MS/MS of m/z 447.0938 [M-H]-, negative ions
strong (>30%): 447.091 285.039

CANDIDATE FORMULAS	C21H20O11 (+1.1 ppm), C15H30ClN2O5PS2 (-2.6 ppm), C11H18F6N4O8 (-4.0 ppm), C12H18Cl2F4N10 (-4.1 ppm), C15H29O9PS2 (+4.5 ppm); 176 CHNOPSFCl formulas within 5 ppm
FORMULA	C21H20O11
CLASS	Phenylpropanoids and polyketides > Flavonoids > Flavonoid glycosides
NP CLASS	Shikimates and Phenylpropanoids; Flavonoids
SMILES	O=c1cc(-c2ccc(O)c(O)c2)oc2cc(OC3OC(CO)C(O)C(O)C3O)cc(O)c12
NAME	Cynaroside
REPORTED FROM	Cynara cardunculus, Olea europaea, Daucus carota, Sedum sarmentosum and 390 more
INSTRUMENT	Orbitrap ID-X
COLLISION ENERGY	NCE 20%
